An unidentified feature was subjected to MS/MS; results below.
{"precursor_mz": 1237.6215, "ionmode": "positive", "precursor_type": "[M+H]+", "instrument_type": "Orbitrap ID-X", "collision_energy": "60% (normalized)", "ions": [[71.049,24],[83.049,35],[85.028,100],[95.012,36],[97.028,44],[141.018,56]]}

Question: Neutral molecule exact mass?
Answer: 1236.6139
Question: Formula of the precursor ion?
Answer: C59H97O27+
Question: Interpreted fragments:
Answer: 141.018 C6H5O4+, 97.028 C5H5O2+, 95.012 C5H3O2+, 85.028 C4H5O2+, 83.049 C5H7O+
Question: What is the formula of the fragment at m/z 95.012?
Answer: C5H3O2+
Question: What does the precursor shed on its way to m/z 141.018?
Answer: C53H92O23
Question: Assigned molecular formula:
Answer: C59H96O27
Question: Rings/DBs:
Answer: 12
Question: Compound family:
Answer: Prenol lipids / Terpene glycosides
Question: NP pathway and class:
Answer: Terpenoids; Triterpenoids; Oleanane triterpenoids
Question: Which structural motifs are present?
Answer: carboxylic acid, alcohol, glycoside
Question: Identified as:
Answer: Primulic acid 2
Question: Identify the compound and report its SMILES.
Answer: CC1OC(OC2C(OC3C(O)C(C(=O)O)OC(OC4CCC5(C)C(CCC6(C)C5CCC57OCC8(CCC(C)(C)CC85)C(O)CC67C)C4(C)C)C3OC3OC(CO)C(OC4OCC(O)C(O)C4O)C(O)C3O)OC(CO)C(O)C2O)C(O)C(O)C1O
